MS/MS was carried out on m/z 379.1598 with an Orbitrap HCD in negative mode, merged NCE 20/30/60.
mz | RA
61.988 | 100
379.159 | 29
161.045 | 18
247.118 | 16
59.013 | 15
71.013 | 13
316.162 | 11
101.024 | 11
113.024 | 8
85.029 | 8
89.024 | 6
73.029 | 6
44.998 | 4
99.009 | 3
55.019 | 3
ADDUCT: [M-H]-
NEUTRAL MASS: 380.1682
FORMULA: C16H28O10
FRAGMENTS: 247.118 C11H19O6-; 161.045 C6H9O5-; 113.024 C5H5O3-; 101.024 C4H5O3-; 89.024 C3H5O3-; 85.029 C4H5O2-; 71.013 C3H3O2-; 59.013 C2H3O2-
NEUTRAL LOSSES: C5H8O4 (an anhydropentose) to 247.118
RDBE: 3
CLASS: Organooxygen compounds / Carbohydrates and carbohydrate conjugates
GROUPS: alcohol; glycoside
SMILES: C=CC(C)(C)OC1OC(COC2OCC(O)(CO)C2O)C(O)C(O)C1O
REPORTED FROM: Glehnia littoralis
